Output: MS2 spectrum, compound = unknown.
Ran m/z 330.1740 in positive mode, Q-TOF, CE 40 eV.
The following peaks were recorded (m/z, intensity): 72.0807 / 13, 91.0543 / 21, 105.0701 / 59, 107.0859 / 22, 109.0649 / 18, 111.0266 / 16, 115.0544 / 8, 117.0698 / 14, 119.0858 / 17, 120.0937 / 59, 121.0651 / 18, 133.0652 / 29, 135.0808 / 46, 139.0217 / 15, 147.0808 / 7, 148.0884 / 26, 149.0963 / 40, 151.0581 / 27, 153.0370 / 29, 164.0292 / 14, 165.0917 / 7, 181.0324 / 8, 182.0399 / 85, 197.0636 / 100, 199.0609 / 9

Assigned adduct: [M+H]+. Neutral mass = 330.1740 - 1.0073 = 329.1667 Da.
Of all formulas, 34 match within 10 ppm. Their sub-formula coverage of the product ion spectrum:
C15H25FN3O2P -0.4 ppm, 73%
C14H21F2N5O2 +1.2 ppm, 71%
C16H27NO4S +2.0 ppm, 98%
C17H20FN5O +4.7 ppm, 85%
C14H24FN5OS -5.6 ppm, 70%
Under C16H27NO4S, m/z 153.0370 reads as C8H9OS+; under C17H20FN5O it has no valid formula.
Looks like C16H27NO4S is the answer: fragments fit, +2.0 ppm, RDBE 4.
Fragments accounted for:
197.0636 C10H13O2S+, loss of C6H15NO2
182.0399 C9H10O2S+, loss of C7H18NO2
135.0808 C9H11O+, loss of C7H17NO3S
120.0937 C9H12+, loss of C7H16NO4S
105.0701 C8H9+, loss of C8H19NO4S
The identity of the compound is CCOc1cc(C)c(C(C)C)cc1S(=O)(=O)NC(CC)CO, formula C16H27NO4S.
